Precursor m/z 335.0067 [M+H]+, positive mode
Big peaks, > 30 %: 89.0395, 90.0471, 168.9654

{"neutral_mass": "333.9987", "formula": "C11H15BrN2O3S", "smiles": "CCN(CC(N)=O)S(=O)(=O)c1cc(C)cc(Br)c1", "instrument": "Bruker timsTOF Pro 2", "collision_energy": "60 eV", "ccs": "164.4"}
